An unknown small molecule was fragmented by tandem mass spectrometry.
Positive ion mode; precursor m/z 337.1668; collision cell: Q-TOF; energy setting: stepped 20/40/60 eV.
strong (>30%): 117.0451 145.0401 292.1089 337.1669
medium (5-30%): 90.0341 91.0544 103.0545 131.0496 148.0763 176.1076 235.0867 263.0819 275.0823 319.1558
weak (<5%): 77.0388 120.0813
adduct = [M+H]+
formula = C19H20N4O2
smiles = CN(C)C(=O)c1cccc(CCNC(=O)c2cccc3cn[nH]c23)c1
